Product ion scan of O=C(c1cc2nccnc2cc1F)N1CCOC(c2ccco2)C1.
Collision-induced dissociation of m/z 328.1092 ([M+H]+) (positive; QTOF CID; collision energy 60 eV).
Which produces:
147.0357 (999), 120.0247 (542), 175.0304 (322), 100.0187 (151), 127.0296 (85), 175.0430 (75), 159.0614 (37), 165.0458 (24)
CCS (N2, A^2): 171.5
